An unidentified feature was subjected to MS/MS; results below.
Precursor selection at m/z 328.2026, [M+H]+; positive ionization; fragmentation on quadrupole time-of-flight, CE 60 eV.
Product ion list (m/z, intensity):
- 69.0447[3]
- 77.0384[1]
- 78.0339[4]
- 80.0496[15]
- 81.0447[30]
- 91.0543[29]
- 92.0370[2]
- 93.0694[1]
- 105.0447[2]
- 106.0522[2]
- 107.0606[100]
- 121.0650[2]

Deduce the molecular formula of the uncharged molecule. C19H25N3O2. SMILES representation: C(=C)n1cc(CN2CCC(OCc3ccccc3OC)CC2)cn1.
